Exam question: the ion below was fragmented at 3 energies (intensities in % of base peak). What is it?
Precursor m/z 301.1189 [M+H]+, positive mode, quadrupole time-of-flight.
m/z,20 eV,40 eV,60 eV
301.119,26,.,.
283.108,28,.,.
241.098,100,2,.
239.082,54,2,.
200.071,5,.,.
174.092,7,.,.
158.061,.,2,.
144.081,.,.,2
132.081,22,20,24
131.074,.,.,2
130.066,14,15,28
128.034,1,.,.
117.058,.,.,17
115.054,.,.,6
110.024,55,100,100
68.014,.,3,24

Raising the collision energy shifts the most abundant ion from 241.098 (C14H13N2O2+) to 110.024 (C5H4NO2+).
Give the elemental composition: C16H16N2O4
Output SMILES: Cc1ocnc1C(=O)N1CCC(CC(=O)O)c2ccccc21
